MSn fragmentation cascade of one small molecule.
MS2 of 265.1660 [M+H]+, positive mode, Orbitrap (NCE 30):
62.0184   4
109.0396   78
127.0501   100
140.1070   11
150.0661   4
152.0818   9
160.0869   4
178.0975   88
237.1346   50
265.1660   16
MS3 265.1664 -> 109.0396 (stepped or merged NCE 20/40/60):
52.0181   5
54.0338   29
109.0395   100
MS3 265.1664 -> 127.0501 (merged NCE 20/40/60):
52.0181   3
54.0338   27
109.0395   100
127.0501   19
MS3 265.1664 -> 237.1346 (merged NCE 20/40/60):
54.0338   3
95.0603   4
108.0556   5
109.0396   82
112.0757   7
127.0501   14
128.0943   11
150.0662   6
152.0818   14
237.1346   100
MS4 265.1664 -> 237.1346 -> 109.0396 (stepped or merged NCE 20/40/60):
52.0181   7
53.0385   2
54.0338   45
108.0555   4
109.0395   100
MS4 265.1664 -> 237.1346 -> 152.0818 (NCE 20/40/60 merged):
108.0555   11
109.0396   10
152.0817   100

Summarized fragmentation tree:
C13H21N4O2+ -(C8H16N2O)-> C5H5N2O+
C13H21N4O2+ -(C2H4)-> C11H17N4O2+ -(C6H12N2O)-> C5H5N2O+
C13H21N4O2+ -(C2H4)-> C11H17N4O2+ -(C4H7NO)-> C7H10N3O+
1. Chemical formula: C13H20N4O2
2. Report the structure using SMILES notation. Cn1ccc(C(=O)N2CCC(N3CCOCC3)C2)n1
